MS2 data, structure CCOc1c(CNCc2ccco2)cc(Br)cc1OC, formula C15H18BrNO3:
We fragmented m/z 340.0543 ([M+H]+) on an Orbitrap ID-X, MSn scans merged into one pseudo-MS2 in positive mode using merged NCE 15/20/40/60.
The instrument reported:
M/Z | 81.033 | 243.002 | 136.052 | 212.955 | 213.962 | 108.057 | 340.054 | 90.046 | 135.044 | 214.970 | 53.038 | 78.046 | 107.049 | 164.083 | 134.072 | 227.978 | 149.060 | 91.054 | 89.038 | 168.965
rel_int | 100 | 96 | 61 | 39 | 36 | 35 | 28 | 21 | 20 | 14 | 14 | 13 | 12 | 12 | 11 | 10 | 9 | 9 | 7 | 6
